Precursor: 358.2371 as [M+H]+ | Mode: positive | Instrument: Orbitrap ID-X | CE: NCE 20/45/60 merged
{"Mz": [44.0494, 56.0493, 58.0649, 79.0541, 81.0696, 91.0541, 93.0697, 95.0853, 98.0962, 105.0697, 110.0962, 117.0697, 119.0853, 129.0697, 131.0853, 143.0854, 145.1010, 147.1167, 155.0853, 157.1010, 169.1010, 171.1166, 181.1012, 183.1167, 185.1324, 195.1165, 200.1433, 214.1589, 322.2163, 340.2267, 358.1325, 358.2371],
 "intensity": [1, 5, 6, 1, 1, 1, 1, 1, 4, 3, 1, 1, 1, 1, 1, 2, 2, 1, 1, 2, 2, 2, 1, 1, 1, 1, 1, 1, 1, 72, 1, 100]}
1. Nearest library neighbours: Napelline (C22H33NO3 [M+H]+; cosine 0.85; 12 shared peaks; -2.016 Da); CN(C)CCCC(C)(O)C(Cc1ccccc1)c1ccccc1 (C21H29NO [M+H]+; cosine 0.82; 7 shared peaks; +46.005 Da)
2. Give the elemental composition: C22H31NO3
3. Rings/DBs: 8
4. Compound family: Prenol lipids
5. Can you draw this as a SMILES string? C=C1C2CC3(C1O)C1CC4C5(C)CCC(O)C4(C1N(CC)C5)C3CC2=O
6. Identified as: Songorine
7. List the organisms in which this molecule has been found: Aconitum karakolicum, Aconitum napellus, Aconitum soongaricum, Aconitum monticola, among others
